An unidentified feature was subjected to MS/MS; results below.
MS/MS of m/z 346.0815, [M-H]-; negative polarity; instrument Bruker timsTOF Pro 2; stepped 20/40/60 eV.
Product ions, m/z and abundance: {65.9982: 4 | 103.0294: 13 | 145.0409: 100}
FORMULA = C17H12F3N3O2
SMILES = Cc1cc(NC(=O)c2cc(-c3cccnc3)on2)cc(C(F)(F)F)c1
